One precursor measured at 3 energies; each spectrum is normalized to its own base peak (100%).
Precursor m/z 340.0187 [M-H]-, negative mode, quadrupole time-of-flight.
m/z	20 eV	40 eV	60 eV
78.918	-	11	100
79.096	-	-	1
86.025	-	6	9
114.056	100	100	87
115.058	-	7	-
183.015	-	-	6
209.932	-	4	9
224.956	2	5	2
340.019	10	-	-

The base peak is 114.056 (C5H8NO2-) when the collision energy is low and 78.918 (Br-) when it is high.
Q: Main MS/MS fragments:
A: 114.056 C5H8NO2-; 78.918 Br-
Q: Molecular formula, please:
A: C14H16BrNO4
Q: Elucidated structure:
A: COc1ccc(Br)c(CC(=O)N(CC(=O)O)C2CC2)c1
